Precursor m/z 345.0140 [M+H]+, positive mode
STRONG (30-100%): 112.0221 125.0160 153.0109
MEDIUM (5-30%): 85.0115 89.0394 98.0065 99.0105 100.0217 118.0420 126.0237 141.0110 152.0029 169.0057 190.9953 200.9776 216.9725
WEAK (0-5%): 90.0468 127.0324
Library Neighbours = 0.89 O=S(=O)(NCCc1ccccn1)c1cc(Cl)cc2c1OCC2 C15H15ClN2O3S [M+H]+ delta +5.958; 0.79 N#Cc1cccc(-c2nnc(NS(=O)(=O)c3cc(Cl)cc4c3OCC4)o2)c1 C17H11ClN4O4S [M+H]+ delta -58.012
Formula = C13H13ClN2O3S2
Fragments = 216.9725 C8H6ClO3S+, 200.9776 C8H6ClO2S+, 153.0109 C8H6ClO+, 152.0029 C8H5ClO+, 125.0160 C7H6Cl+, 112.0221 C5H6NS+, 100.0217 C4H6NS+, 98.0065 C4H4NS+
Smiles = O=S(=O)(NCCc1cscn1)c1cc(Cl)cc2c1OCC2
Instrument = Bruker timsTOF Pro 2
Collision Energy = 40 eV
Ccs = 175.5
